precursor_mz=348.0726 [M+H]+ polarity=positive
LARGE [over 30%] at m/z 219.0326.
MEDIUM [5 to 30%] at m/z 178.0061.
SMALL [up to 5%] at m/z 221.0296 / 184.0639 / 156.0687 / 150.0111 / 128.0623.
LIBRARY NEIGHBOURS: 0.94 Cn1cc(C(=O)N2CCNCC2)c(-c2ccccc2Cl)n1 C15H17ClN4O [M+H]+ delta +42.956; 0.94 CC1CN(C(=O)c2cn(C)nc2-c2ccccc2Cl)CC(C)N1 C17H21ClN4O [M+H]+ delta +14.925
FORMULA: C14H13ClF3N3O2
PRECURSOR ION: C14H14ClF3N3O2+
RDBE: 8
GROUPS: amide; alcohol; benzene ring; pyrazole; trifluoromethyl; aryl chloride
SMILES: Cn1cc(C(=O)NC(CO)C(F)(F)F)c(-c2ccccc2Cl)n1
INSTRUMENT: Bruker timsTOF Pro 2
COLLISION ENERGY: 40 eV
CCS: 166.7
